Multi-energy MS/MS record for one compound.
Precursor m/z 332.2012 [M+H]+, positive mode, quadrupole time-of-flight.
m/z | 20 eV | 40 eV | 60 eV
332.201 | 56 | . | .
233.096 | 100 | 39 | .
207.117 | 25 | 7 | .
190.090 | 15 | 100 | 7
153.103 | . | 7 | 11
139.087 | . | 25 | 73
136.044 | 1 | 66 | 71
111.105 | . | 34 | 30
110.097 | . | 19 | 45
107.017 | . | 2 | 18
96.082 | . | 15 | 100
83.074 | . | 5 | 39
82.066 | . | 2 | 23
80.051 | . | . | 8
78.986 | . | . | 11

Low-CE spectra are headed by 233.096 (C9H17N2O3S+); high-CE spectra are headed by 96.082 (C6H10N+).
- MS2 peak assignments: 233.096 C9H17N2O3S+, 207.117 C8H19N2O2S+, 190.090 C8H16NO2S+, 153.103 C8H13N2O+, 139.087 C7H11N2O+, 136.044 C4H10NO2S+, 111.105 C7H13N+, 110.097 C7H12N+
- What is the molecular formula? C15H29N3O3S
- Connectivity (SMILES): CS(=O)(=O)CCN1CCC(NC(=O)NC2CCCCC2)CC1
- Name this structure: 1-cyclohexyl-3-[1-(2-methanesulfonylethyl)piperidin-4-yl]urea
